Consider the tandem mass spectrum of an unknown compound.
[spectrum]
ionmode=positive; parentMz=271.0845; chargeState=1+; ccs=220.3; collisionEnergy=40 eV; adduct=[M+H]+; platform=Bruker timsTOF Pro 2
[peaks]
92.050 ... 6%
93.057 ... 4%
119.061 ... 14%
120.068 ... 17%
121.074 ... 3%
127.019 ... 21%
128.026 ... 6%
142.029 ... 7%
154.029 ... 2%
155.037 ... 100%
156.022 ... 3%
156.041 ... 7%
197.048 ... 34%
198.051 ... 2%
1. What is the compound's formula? C12H15ClN2O3
2. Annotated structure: CCOC(=O)CNc1cc(NC(C)=O)ccc1Cl
3. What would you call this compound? ethyl 2-[(2-chloro-5-acetamidophenyl)amino]acetate
